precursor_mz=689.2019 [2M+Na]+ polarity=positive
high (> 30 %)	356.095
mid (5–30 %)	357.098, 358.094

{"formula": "C15H16FN5OS", "instrument": "Bruker timsTOF Pro 2", "collision_energy": "20 eV", "ccs": "254.6"}
